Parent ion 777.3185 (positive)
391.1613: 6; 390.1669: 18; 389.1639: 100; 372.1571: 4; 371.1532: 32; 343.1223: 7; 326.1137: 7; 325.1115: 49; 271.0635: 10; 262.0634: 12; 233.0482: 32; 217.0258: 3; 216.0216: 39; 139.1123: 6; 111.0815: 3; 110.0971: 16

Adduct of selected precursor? [2M+H]+. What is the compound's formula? C21H25ClN2O3. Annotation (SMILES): CCOC1CC(O)(CNC(=O)c2cc(-c3ccccn3)ccc2Cl)C1(C)C. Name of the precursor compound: 2-chloro-N-[(3-ethoxy-1-hydroxy-2,2-dimethylcyclobutyl)methyl]-5-(pyridin-2-yl)benzamide. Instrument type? Bruker timsTOF Pro 2. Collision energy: 40 eV. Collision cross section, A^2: 276.5.
